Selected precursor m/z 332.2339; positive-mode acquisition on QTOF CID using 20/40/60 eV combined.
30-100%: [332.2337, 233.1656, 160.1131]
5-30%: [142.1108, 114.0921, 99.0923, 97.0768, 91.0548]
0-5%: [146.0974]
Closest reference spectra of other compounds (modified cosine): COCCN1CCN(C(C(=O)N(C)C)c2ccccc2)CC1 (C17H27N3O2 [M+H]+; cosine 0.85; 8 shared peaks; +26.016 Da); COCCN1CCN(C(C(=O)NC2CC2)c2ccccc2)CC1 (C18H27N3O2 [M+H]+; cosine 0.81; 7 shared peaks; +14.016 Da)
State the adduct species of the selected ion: [M+H]+
Exact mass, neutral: 331.2260
Formula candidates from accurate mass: C19H29N3O2 (+2.0 ppm), C17H34NO3P (-3.0 ppm), C14H29F4N3O (+5.9 ppm), C17H28F3N3 (+9.3 ppm), C16H30F5N (-9.7 ppm); 13 CHNOPSFCl formulas within 10 ppm
Predicted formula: C19H29N3O2
How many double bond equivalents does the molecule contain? 7
Moieties: amide; alcohol; tertiary amine; benzene ring; piperazine; pyrrolidine
Candidate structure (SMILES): CC(O)CN1CCN(C(C(=O)N2CCCC2)c2ccccc2)CC1
